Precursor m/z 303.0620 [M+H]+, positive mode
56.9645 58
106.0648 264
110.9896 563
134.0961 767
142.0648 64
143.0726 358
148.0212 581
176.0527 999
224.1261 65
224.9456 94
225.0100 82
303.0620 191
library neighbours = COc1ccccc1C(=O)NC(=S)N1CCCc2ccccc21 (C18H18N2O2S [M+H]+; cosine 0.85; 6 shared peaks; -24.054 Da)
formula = C15H14N2OS2
precursor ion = C15H15N2OS2+
smiles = c12ccccc1CCCN2C(=S)NC(=O)c1cccs1
instrument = Orbitrap ID-X
collision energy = stepped or merged NCE 15/20/60
